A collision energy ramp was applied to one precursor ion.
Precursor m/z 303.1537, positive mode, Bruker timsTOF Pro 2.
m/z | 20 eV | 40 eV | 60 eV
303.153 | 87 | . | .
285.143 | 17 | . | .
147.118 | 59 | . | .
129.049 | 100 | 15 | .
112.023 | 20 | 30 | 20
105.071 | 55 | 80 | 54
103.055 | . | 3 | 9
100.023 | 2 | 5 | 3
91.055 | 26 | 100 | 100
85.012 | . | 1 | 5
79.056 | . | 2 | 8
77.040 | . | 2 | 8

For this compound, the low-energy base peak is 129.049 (C5H9N2S+) and the high-energy base peak is 91.055 (C7H7+).
Determine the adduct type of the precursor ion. [M+H]+. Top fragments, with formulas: 285.143 C17H21N2S+, 147.118 C11H15+, 129.049 C5H9N2S+, 112.023 C5H6NS+, 91.055 C7H7+. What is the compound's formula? C17H22N2OS. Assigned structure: CCC(C)C(C(=O)NCCc1cscn1)c1ccccc1.
